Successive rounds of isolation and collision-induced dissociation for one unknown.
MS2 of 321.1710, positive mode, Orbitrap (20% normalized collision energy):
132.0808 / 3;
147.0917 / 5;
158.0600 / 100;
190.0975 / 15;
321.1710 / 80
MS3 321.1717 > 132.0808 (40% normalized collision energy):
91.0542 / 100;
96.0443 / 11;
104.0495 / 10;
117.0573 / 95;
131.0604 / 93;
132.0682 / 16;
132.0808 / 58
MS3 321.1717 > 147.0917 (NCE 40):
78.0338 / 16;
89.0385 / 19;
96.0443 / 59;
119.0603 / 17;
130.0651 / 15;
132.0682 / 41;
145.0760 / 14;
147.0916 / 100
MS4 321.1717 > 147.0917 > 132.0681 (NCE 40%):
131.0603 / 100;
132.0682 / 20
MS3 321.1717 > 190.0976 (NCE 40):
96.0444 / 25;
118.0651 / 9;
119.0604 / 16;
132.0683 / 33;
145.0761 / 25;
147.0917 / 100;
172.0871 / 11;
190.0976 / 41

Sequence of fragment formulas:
C19H21N4O+ -(C10H11N3O)-> C9H10N+
C19H21N4O+ -(C10H10N2O)-> C9H11N2+ -(CH3)-> C8H8N2+
C19H21N4O+ -(C9H9N)-> C10H12N3O+
Which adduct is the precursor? [M+H]+. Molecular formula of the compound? C19H20N4O. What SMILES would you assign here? c1(C(=O)NC2CCN(c3ccccn3)C2)cc2ccccc2n1C.
